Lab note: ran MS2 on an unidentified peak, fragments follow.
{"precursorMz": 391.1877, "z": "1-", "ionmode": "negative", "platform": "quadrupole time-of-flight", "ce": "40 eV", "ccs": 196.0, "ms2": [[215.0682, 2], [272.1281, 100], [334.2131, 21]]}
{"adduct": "[M+HCOO]-", "formula": "C19H26N2O4", "smiles": "C1CC(Oc2ccc(C(=O)N3CCCC(O)(CC(=O)NC)C3)cc2)C1"}
